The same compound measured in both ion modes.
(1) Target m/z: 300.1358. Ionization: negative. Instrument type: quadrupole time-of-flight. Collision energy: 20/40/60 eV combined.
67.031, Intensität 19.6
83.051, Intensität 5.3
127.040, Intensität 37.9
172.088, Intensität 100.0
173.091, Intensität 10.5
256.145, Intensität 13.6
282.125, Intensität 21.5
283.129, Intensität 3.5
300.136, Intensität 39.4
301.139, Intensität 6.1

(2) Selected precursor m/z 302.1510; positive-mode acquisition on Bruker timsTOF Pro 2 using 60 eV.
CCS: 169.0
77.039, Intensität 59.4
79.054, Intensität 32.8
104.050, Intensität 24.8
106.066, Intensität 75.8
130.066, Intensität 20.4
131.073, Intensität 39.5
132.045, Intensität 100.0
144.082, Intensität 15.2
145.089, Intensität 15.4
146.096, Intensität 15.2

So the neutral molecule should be 301.1431 from 300.1358 as [M-H]-; 301.1437 from 302.1510 as [M+H]+.
1. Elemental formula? C16H19N3O3
2. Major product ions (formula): from the [M+H]+ precursor, 132.045 C8H6NO+, 131.073 C9H9N+, 106.066 C7H8N+, 79.054 C6H7+, 77.039 C6H5+
3. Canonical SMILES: CC(C)(CC(=O)Nc1cccc(Cn2cccn2)c1)C(=O)O
